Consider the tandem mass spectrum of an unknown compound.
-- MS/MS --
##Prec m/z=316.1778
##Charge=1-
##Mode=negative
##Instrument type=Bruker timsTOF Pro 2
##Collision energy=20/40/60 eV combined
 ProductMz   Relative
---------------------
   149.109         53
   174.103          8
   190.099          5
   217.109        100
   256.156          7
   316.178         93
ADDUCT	[M-H]-
NEUTRAL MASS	317.1852
FORMULA	C16H23N5O2
GROUPS	amide, pyrazole
SMILES	CC(=O)NC(C)(C)c1noc(-c2cc(C3CCCCC3)n[nH]2)n1
